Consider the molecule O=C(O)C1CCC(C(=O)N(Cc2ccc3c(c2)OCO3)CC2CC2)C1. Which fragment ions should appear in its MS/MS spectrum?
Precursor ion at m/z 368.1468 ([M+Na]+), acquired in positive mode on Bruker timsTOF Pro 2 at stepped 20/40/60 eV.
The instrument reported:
77.0382 5% (C6H5+); 105.0352 4% (C7H5O+); 135.0442 79% (C8H7O2+); 140.1046 3%; 168.1026 22% (C9H14NO2+); 228.1008 3% (C14H14NO2+)
328.1583 11%; 368.1475 100% (C19H23NNaO5+)
